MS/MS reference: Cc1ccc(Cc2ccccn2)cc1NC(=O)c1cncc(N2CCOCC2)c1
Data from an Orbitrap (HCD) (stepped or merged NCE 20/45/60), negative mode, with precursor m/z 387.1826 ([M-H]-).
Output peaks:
large, over 30% at m/z 387.183 [C23H23N4O2-] / 94.030.
medium, 5 to 30% at m/z 223.088 [C14H11N2O-] / 163.088 [C9H11N2O-].
small, up to 5% at m/z 369.172 [C23H21N4O-] / 119.061 [C7H7N2-] / 41.998 [CNO-].
